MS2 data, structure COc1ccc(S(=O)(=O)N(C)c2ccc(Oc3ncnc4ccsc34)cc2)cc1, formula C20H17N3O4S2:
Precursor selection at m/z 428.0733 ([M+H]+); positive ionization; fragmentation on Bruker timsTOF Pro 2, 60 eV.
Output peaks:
MAJOR (>30%):
256.054 126.002
MODERATE (5-30%):
258.052 153.012 136.010 105.058
MINOR (<5%):
131.061 98.006
Ion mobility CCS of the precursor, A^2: 203.8
